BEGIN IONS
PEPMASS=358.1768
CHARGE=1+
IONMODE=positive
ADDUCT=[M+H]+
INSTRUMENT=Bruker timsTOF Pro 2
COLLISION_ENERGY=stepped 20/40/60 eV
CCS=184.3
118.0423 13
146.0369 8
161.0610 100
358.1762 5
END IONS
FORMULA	C19H23N3O4
SMILES	COc1ccc2oc(CN3CCCC(O)(Cc4nc(C)no4)C3)cc2c1
